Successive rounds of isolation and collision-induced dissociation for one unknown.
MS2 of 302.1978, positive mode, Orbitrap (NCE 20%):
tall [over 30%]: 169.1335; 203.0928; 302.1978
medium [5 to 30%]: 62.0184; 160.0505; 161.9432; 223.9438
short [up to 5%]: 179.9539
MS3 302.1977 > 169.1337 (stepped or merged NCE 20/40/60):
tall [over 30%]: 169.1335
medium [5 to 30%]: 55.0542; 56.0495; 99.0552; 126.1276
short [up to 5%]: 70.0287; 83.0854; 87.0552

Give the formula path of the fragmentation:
C16H24N5O+ -(C7H7N3)-> C9H17N2O+
Adduct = [M+H]+
Formula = C16H23N5O
Smiles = C1(C)CCCN(CCNC(=O)c2c(N)nn3ccccc23)C1
